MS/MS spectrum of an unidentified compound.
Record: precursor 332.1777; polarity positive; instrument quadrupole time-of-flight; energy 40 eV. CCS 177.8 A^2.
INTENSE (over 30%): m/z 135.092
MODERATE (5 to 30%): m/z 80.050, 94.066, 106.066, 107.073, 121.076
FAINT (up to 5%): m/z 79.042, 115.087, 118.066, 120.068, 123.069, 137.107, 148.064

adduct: [M+H]+
formula: C18H22FN3O2
rdbe: 9
smiles: CC(CNC(=O)N(C)C(C)c1ccncc1)Oc1ccccc1F
